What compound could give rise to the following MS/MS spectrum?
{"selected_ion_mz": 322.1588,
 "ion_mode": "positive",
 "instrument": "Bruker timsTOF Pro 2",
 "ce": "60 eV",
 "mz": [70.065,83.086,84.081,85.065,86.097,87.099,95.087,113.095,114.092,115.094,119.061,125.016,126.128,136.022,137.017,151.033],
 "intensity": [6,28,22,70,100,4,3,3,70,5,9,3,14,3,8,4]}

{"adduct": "[M+H]+", "formula": "C16H23N3O2S", "smiles": "CCN(Cc1nc(-c2ccsc2)no1)C1CCOC(C)(C)C1"}
